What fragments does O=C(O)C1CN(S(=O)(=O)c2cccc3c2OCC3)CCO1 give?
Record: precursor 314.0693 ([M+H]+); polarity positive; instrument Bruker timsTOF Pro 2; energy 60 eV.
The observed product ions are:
>30%	91.055 [C7H7+]
5-30%	65.039 [C5H5+], 118.042 [C8H6O+], 119.050 [C8H7O+]
<5%	77.039 [C6H5+], 79.055 [C6H7+], 86.061 [C4H8NO+], 107.050 [C7H7O+], 135.045
Collision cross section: 159.5
